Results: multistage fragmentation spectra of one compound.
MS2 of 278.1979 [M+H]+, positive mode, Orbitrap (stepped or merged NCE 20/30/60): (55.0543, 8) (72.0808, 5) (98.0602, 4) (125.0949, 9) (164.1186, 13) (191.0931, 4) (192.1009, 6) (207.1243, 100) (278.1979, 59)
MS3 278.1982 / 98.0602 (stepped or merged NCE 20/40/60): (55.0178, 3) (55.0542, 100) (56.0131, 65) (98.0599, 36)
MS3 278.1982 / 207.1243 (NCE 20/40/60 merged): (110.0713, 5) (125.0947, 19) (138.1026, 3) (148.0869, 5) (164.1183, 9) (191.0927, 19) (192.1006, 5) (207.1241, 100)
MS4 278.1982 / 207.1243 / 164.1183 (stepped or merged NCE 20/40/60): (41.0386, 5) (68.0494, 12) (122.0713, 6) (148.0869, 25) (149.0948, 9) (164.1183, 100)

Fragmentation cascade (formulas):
C14H24N5O+, minus C9H16N4 gives C5H8NO+
C14H24N5O+, minus C4H9N gives C10H15N4O+, minus CHNO gives C9H14N3+
FORMULA	C14H23N5O
SMILES	CC(C)c1nnc2n1CC(NC(=O)N1CCCC1)CC2
